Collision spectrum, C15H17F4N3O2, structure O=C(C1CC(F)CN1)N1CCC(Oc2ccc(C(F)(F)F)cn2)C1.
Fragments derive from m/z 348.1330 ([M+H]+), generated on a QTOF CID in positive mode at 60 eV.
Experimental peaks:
m/z (Th)  Rel. Int. assignment
=============================
68.051    44        C4H6N+
70.066    14        C4H8N+
88.057    100       C4H7FN+
146.022   9
164.033   8
CCS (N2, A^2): 181.4
